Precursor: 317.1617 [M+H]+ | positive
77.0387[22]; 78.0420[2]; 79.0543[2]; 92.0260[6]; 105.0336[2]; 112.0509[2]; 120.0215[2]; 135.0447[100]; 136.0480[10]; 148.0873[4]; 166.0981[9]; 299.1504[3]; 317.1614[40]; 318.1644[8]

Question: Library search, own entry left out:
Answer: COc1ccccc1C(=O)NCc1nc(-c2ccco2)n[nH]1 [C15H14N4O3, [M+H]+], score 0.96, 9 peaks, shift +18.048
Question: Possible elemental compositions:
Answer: C13H27ClF2N2S (-2.3 ppm), C16H20N4O3 (+2.8 ppm), C11H21ClN8O (+5.5 ppm), C11H20F4N4O2 (+6.9 ppm), C13H24N4O3S (-7.9 ppm); 36 CHNOPSFCl formulas within 10 ppm
Question: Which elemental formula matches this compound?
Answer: C16H20N4O3
Question: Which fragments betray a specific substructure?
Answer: 135.0447 = methylenedioxybenzyl or methoxybenzoyl; 77.0387 = phenyl
Question: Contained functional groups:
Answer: amide; methoxy; benzene ring
Question: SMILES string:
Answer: c1ccc(OC)c(C(=O)NCC2CCC(c3nc(C)n[nH]3)O2)c1
Question: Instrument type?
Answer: Bruker timsTOF Pro 2
Question: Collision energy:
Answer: stepped 20/40/60 eV
Question: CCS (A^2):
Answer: 175.1
